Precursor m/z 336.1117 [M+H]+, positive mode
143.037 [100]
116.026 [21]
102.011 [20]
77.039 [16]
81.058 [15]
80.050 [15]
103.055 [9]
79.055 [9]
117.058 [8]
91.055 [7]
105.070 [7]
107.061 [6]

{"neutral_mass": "335.1037", "formula": "C16H18ClN3O3", "fragments": "143.037 C6H8ClN2+; 80.050 C5H6N+; 77.039 C6H5+", "smiles": "Cc1nn(CC(=O)NC(Cc2ccccc2)C(=O)O)c(C)c1Cl", "instrument": "Bruker timsTOF Pro 2", "collision_energy": "60 eV", "ccs": "176.9"}
